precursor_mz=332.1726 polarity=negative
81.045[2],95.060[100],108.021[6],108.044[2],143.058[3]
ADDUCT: [M-H]-
NEUTRAL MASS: 333.1801
FORMULA: C16H23N5O3
SMILES: Cc1cc(C)n(C(C)CC(=O)Nc2cnn(C(C)(C)C(=O)O)c2)n1
INSTRUMENT: Bruker timsTOF Pro 2
COLLISION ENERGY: 60 eV
CCS: 182.2
